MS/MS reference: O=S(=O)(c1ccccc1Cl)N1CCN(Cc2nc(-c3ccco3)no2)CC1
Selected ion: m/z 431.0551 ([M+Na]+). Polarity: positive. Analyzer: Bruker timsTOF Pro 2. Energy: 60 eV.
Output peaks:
moz = [275.0380,273.0469,110.9997,97.0765,83.0606,82.0527,70.0653,69.0568,68.0493]
height = [3,31,3,100,32,8,11,2,15]
annotation = ["","","C6H4Cl+","C5H9N2+","C4H7N2+","C4H6N2+","C4H8N+","C4H7N+","C4H6N+"]
CCS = 188.6
